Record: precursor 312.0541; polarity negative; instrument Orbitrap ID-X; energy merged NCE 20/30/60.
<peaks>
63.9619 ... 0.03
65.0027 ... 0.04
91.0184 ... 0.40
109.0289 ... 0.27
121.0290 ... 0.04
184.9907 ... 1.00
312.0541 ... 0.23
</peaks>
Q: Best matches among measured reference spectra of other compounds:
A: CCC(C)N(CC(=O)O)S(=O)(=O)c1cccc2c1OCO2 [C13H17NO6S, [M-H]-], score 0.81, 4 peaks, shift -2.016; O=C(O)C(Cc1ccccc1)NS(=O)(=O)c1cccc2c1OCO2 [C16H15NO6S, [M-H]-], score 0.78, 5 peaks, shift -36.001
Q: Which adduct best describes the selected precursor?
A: [M-H]-
Q: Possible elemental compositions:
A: C8H16ClN5O4S (+0.7 ppm), C13H15NO6S (-2.0 ppm), C9H17ClF4NO2P (-2.5 ppm); 28 CHNOPSFCl formulas within 5 ppm
Q: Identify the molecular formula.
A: C13H15NO6S
Q: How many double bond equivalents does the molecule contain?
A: 7
Q: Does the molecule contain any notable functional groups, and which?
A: carboxylic acid; sulfonamide; benzene ring; pyrrolidine
Q: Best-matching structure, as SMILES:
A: OC(=O)C1CCC(C)N1S(=O)(=O)c1ccc2c(c1)OCO2
